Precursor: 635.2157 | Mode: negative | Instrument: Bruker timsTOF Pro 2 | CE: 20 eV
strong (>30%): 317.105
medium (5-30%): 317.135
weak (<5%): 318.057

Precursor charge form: [2M-H]-
What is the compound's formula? C18H14N4O2
Precursor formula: C36H27N8O4-
Major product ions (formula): 317.105 C18H13N4O2-
Double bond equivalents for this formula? 14
